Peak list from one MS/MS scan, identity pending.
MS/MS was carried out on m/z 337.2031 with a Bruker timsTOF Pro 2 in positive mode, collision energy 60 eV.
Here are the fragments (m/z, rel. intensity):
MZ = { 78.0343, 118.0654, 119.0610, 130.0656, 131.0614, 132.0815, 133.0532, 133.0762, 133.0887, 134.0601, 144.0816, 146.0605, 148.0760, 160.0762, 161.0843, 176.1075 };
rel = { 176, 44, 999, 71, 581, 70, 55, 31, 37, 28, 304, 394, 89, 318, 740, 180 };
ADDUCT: [M+H]+
PRECURSOR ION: C20H25N4O+
FRAGMENTS: 146.0605 C9H8NO+; 131.0614 C8H7N2+; 119.0610 C7H7N2+
FORMULA: C20H24N4O
RDBE: 11
GROUPS: methoxy, tertiary amine, aniline nitrogen, benzene ring, pyridine, piperidine, imidazole
SMILES: c1cccc(OC)c1NC1CCN(Cc2cnc3ccccn23)CC1
